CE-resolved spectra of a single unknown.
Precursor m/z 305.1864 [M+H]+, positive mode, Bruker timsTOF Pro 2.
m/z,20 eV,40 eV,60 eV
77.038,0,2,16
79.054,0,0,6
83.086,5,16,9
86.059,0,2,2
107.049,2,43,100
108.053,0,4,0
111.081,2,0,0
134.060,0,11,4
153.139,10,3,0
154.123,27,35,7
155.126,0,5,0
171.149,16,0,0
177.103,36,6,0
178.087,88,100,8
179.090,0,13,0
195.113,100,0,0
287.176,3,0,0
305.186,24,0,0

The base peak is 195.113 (C10H15N2O2+) when the collision energy is low and 107.049 (C7H7O+) when it is high.
Q: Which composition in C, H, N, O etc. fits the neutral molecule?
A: C17H24N2O3
Q: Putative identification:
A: N-[2-(2-cyclopentylacetamido)ethyl]-2-(3-hydroxyphenyl)acetamide
Q: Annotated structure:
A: O=C(Cc1cccc(O)c1)NCCNC(=O)CC1CCCC1
